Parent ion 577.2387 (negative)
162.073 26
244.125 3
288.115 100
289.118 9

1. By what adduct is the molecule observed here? [2M-H]-
2. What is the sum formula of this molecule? C15H16FN3O2
3. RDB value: 9
4. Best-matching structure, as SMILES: Cn1ccnc1CN1CC(C(=O)O)Cc2cc(F)ccc21
5. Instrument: Bruker timsTOF Pro 2
6. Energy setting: stepped 20/40/60 eV
7. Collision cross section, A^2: 228.2
